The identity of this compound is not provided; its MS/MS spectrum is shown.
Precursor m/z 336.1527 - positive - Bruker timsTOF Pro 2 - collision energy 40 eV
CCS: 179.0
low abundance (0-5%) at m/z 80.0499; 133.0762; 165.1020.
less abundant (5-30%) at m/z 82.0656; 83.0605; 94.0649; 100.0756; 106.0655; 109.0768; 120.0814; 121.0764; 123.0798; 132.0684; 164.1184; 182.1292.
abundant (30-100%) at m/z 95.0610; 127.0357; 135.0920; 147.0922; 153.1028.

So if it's [M+H]+, the molecule itself is 336.1527 - 1.0073 = 335.1454 Da.
formula_candidates=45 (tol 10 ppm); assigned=C17H19F2N3O2; error=+2.7 ppm; rdbe=9
Annotated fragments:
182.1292 C9H16N3O+, loss of C8H4F2O
164.1184 C9H14N3+, loss of C8H6F2O2
147.0922 C9H11N2+, loss of C8H9F2NO2
135.0920 C8H11N2+, loss of C9H9F2NO2
127.0357 C7H5F2+, loss of C10H15N3O2
121.0764 C7H9N2+, loss of C10H11F2NO2
106.0655 C7H8N+, loss of C10H12F2N2O2
Fragment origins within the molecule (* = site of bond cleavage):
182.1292 *N1CC(CO)C(c2cnn(C)c2)C1
164.1184 *CC1CN(*)CC1c1cnn(C)c1
127.0357 *Cc1cc(F)ccc1F
The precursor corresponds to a C17H19F2N3O2 species with structure Cn1cc(C2CN(C(=O)Cc3cc(F)ccc3F)CC2CO)cn1.
